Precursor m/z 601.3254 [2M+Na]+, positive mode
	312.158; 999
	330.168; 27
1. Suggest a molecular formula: C17H23NO3
2. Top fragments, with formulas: 312.158 C17H23NNaO3+
3. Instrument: Bruker timsTOF Pro 2
4. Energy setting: 20/40/60 eV combined
5. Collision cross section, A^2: 258.9
